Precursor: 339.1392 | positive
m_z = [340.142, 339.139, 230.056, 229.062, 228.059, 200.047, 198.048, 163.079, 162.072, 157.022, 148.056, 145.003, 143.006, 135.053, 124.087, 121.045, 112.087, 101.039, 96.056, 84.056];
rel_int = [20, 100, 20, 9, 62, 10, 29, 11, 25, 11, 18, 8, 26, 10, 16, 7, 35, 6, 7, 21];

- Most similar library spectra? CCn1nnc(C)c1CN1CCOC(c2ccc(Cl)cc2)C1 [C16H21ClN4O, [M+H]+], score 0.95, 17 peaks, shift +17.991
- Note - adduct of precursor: [M+H]+
- Which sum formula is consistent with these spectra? C16H20ClFN4O
- Note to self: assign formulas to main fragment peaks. 228.059 C11H12ClFNO+; 198.048 C10H10ClFN+; 162.072 C10H9FN+; 148.056 C9H7FN+; 143.006 C7H5ClF+; 124.087 C6H10N3+; 112.087 C5H10N3+; 84.056 C3H6N3+
- Propose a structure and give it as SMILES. c1(CN2CCOC(c3ccc(F)cc3Cl)C2)c(C)nnn1CC
- Annotated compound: 2-(2-chloro-4-fluorophenyl)-4-[(1-ethyl-4-methyl-1H-1,2,3-triazol-5-yl)methyl]morpholine
- Instrument: Bruker timsTOF Pro 2
- CE: stepped 20/40/60 eV
- CCS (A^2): 178.3
